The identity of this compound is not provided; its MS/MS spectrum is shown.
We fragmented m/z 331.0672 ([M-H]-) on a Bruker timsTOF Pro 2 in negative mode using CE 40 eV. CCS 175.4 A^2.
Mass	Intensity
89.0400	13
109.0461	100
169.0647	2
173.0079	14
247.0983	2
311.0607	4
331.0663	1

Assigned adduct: [M-H]-. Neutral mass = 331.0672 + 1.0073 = 332.0745 Da.
Formula: C15H13FN4O2S, +0.5 ppm, RDBE 11 (one of 88 candidates at 10 ppm).
Fragment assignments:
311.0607 C15H11N4O2S-, loss of hydrogen fluoride (FH)
173.0079 C7H6FO2S-, loss of C8H6N4
109.0461 C7H6F-, loss of C8H6N4O2S
89.0400 C7H5-, loss of C8H7FN4O2S
Fragment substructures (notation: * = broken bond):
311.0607 *c1cccc(C)c1S(=O)(=O)Nc1cc(-c2ccncc2)n[nH]1
173.0079 *S(=O)(=O)c1c(C)cccc1F
109.0461 *c1c(C)cccc1F
89.0400 *c1cccc(C)c1*
Formula C15H13FN4O2S - structure Cc1cccc(F)c1S(=O)(=O)Nc1cc(-c2ccncc2)n[nH]1.
